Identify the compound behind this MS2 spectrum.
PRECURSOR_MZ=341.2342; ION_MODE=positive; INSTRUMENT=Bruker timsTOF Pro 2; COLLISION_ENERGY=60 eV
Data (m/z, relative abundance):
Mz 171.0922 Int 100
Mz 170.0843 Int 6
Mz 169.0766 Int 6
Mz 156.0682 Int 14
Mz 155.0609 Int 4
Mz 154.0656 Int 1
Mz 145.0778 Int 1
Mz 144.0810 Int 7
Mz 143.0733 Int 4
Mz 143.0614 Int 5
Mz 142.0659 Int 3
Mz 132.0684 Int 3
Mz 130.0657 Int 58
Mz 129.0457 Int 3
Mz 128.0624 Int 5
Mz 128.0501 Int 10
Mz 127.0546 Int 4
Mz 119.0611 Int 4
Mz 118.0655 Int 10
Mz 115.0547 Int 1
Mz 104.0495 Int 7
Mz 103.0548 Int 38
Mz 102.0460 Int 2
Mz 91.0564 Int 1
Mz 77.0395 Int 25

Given [M+H]+, one obtains M = 341.2342 - 1.0073 = 340.2269 Da.
Candidates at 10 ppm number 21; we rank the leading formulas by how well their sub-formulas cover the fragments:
C20H28N4O +1.8 ppm, 99%
C13H25FN10 +6.3 ppm, 57%
C10H26F2N10O +3.0 ppm, 45%
Most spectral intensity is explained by C20H28N4O; it sits at +1.8 ppm with RDBE 9.
Observed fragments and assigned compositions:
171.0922 C11H11N2+, loss of C9H18N2O
170.0843 C11H10N2+, loss of C9H19N2O
156.0682 C10H8N2+, loss of C10H21N2O
128.0501 C9H6N+, loss of C11H23N3O
77.0395 C6H5+, loss of C14H24N4O; phenyl
Substructures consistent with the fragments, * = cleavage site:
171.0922 *Cc1cn(-c2ccccc2)nc1C
170.0843 *Cc1cn(-c2ccccc2)nc1C
156.0682 *c1cn(-c2ccccc2)nc1C
77.0395 *c1ccccc1
The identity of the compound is Cc1nn(-c2ccccc2)cc1CNC1CCN(C2CCOC2)CC1, formula C20H28N4O.
Heads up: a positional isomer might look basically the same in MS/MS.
